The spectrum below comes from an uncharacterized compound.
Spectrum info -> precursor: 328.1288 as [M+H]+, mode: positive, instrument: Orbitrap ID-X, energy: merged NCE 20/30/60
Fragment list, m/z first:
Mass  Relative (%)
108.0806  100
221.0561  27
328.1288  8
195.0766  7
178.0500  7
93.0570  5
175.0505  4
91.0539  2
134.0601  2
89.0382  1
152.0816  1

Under [M+H]+, neutral M equals 328.1288 - 1.0073 = 327.1215 Da.
5 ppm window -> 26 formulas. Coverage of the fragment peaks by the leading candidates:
C15H19F2N3OS -0.5 ppm, 94%
C17H17N3O4 -1.2 ppm, 95%
C9H19ClFN7O3 -2.0 ppm, 87%
C12H20F3N3O2S -4.0 ppm, 93%
C14H18FN3O5 -4.7 ppm, 97%
Result: C17H17N3O4 (-1.2 ppm, RDBE 11). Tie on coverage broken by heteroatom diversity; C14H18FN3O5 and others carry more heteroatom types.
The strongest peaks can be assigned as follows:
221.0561 C10H9N2O4+, loss of C7H9N
195.0766 C9H11N2O3+, loss of C8H7NO
178.0500 C9H8NO3+, loss of C8H10N2O
175.0505 C9H7N2O2+, loss of C8H11NO2
108.0806 C7H10N+, loss of C10H8N2O4
93.0570 C6H7N+, loss of C11H11N2O4
Annotated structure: {4-[(E)-{2-[(4-methylphenyl)carbamoyl]hydrazinylidene}methyl]phenoxy}acetic acid (C17H17N3O4), Cc1ccc(NC(=O)NN=Cc2ccc(OCC(=O)O)cc2)cc1
